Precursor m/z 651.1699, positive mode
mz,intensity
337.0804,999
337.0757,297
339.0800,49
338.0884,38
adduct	[2M+Na]+
neutral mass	314.0901
formula	C14H16F2N2O2S
precursor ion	C28H32F4N4NaO4S2+
instrument	Bruker timsTOF Pro 2
collision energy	20 eV
ccs	237.1
